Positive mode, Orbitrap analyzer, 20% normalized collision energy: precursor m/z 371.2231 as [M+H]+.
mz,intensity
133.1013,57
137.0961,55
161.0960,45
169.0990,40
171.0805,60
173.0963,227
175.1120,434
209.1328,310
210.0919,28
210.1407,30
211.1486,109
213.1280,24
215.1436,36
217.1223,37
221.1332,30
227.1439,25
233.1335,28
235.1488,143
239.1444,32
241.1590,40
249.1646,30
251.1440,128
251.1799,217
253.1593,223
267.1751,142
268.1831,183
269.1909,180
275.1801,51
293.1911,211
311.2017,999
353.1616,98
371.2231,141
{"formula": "C23H30O4", "class": "Lipids and lipid-like molecules > Steroids and steroid derivatives > Pregnane steroids", "name": "Nomegestrol acetate", "smiles": "CC(=O)OC1(C(C)=O)CCC2C3C=C(C)C4=CC(=O)CCC4C3CCC21C"}
